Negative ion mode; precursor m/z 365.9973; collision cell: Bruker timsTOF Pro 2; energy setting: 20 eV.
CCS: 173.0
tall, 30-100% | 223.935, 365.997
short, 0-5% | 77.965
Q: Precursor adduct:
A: [M-H]-
Q: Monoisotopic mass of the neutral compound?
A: 367.0048
Q: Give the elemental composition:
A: C13H15Cl2NO5S
Q: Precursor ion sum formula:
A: C13H14Cl2NO5S-
Q: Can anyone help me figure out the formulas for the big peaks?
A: 223.935 C6H4Cl2NO2S-
Q: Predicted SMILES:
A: O=C(O)C1(CNS(=O)(=O)c2c(Cl)cccc2Cl)CCOCC1
